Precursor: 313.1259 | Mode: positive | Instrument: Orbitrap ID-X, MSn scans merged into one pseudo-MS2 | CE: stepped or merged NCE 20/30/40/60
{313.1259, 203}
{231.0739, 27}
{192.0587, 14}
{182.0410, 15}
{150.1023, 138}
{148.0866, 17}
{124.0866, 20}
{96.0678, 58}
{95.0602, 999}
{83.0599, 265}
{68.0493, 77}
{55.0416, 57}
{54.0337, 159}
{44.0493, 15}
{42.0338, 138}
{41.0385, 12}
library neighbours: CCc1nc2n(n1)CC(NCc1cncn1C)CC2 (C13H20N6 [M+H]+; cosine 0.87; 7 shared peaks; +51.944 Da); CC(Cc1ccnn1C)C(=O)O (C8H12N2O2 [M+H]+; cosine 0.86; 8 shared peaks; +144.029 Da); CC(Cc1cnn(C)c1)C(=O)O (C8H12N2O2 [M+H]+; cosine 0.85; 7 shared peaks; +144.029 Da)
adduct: [M+H]+
candidate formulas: C19H20O2S (+0.7 ppm), C16H21FO3S (-2.9 ppm), C12H12N10O (-3.0 ppm), C14H15F3N4O (-3.8 ppm); 21 CHNOPSFCl formulas within 5 ppm
formula: C14H15F3N4O
smiles: Cn1cncc1CN1CC(Oc2ccnc(C(F)(F)F)c2)C1
